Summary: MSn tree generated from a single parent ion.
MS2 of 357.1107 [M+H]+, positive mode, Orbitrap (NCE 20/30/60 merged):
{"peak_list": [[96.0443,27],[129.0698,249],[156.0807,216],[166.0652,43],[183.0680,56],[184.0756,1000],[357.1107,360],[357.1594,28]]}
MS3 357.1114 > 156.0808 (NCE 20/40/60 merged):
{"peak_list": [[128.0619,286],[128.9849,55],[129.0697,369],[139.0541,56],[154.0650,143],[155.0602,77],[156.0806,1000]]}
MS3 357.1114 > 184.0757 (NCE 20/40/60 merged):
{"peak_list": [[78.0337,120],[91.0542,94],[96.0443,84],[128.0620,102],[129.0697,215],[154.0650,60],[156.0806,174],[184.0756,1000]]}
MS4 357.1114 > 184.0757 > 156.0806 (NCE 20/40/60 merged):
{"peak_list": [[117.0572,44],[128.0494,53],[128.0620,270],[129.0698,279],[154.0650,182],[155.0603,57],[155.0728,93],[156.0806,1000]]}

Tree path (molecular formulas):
C18H18ClN4O2+ -(C7H8ClN3O2)-> C11H10N+
C18H18ClN4O2+ -(C6H8ClN3O)-> C12H10NO+ -(CO)-> C11H10N+
Formula: C18H17ClN4O2
Smiles: CCn1cc(Cl)c(C(=O)NCc2cccnc2Oc2ccccc2)n1
Name: 4-CHLORO-1-ETHYL-N-[(2-PHENOXYPYRIDIN-3-YL)METHYL]-1H-PYRAZOLE-3-CARBOXAMIDE
